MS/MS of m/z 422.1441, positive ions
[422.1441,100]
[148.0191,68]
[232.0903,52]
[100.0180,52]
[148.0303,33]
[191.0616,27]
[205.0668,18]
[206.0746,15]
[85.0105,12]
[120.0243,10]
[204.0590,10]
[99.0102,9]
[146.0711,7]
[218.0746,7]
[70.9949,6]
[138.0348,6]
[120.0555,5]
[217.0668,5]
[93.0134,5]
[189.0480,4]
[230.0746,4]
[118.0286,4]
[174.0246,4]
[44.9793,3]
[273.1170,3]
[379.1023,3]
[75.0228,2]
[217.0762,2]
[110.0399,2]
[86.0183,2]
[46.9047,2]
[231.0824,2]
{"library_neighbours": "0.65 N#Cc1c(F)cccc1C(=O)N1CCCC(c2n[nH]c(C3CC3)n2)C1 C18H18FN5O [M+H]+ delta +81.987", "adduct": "[M+H]+", "formula": "C22H20FN5OS", "fragments": "232.0903 C12H14N3S+, 205.0668 C10H11N3S+, 191.0616 C10H8FN2O+, 148.0191 C8H3FNO+, 100.0180 C7H2N+", "smiles": "CCc1csc(-c2ccc(N3CCN(C(=O)c4ccc(C#N)cc4F)CC3)nc2)n1", "name": "4-({4-[5-(4-ETHYL-1,3-THIAZOL-2-YL)-2-PYRIDYL]PIPERAZINO}CARBONYL)-3-FLUOROBENZONITRILE", "instrument": "Orbitrap ID-X, MSn scans merged into one pseudo-MS2", "collision_energy": "NCE 20/40/45/60 merged"}
